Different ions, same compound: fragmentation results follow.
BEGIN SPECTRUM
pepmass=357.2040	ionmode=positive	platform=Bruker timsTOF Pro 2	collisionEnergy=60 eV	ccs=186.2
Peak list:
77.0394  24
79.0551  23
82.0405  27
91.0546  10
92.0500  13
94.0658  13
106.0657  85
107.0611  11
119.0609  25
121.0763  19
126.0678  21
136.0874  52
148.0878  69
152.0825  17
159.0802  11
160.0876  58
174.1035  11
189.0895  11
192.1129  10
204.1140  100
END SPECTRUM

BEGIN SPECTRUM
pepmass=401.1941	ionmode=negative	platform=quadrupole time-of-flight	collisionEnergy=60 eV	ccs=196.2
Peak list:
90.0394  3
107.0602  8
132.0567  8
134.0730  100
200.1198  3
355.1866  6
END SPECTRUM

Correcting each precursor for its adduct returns 356.1967 from 357.2040 as [M+H]+, 356.1959 from 401.1941 as [M+HCOO]-.
{"formula": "C18H24N6O2", "fragments": "from the [M+H]+ precursor, 204.1140 C11H14N3O+, 160.0876 C9H10N3+, 148.0878 C8H10N3+, 136.0874 C7H10N3+, 82.0405 C3H4N3+", "smiles": "OC1CC(c2nnc3n2CCOC3)CC1CNc1ncnc2c1CCC2"}
